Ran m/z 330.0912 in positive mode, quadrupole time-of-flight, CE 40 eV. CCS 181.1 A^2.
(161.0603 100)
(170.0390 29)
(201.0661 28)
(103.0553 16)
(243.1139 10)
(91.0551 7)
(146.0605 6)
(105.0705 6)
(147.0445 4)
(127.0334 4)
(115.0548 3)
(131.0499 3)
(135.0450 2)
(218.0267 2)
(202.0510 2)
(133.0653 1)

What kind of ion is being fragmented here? [M+H]+. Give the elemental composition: C16H15N3O3S. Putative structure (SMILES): Cc1ccc2oc(C(=O)Nc3nnc(C(C)C)s3)cc(=O)c2c1. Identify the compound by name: 6-methyl-4-oxo-N-[5-(propan-2-yl)-1,3,4-thiadiazol-2-yl]-4H-chromene-2-carboxamide.
